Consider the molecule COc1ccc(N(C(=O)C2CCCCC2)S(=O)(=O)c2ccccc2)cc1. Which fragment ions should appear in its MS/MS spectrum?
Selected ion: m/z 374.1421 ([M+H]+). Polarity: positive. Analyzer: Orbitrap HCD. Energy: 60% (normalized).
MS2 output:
+++, over 30%: 83.085 [C6H11+] 108.044 123.068 [C7H9NO+]
++, 5 to 30%: 55.054 [C4H7+] 122.060 [C7H8NO+] 178.086 [C10H12NO2+]
+, up to 5%: 183.068
